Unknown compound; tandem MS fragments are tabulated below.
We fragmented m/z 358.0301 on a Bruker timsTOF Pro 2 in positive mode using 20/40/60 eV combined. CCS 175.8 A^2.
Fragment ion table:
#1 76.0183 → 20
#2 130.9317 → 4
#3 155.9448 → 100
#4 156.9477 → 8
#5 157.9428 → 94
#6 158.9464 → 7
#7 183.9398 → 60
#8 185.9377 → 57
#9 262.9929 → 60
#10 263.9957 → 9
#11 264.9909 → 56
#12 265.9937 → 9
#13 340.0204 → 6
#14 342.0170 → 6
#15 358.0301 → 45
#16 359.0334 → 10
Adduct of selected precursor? [M+H]+
Which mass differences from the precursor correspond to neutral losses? H2O (water) to 340.0204
Based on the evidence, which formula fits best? C15H12BrN5O
Putative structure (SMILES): c1(NC(=O)c2cncc(Br)c2)cc(C)nn1-c1ccccn1
